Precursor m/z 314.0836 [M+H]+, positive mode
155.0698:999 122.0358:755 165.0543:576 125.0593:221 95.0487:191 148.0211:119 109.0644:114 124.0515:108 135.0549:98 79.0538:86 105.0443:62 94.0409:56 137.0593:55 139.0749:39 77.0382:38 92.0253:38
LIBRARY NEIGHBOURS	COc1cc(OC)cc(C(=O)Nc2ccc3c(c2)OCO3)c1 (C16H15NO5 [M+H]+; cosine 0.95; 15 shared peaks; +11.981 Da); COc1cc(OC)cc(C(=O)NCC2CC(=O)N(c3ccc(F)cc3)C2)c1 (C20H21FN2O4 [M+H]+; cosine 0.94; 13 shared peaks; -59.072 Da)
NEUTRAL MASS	313.0773
CANDIDATE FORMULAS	C11H18Cl2FN3O2 (+1.0 ppm), C10H12FN7O2S (+1.9 ppm), C17H15NO3S (-3.0 ppm); 29 CHNOPSFCl formulas within 5 ppm
FORMULA	C17H15NO3S
FRAGMENTS	165.0543 C9H9O3+; 148.0211 C8H6NS+; 125.0593 C7H9O2+; 122.0358 C7H6O2+; 95.0487 C6H7O+
DIAGNOSTIC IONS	77.0382 = phenyl
SMILES	COc1cc(OC)cc(C(=O)Nc2ccc3sccc3c2)c1
INSTRUMENT	Orbitrap ID-X
COLLISION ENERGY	60% (normalized)
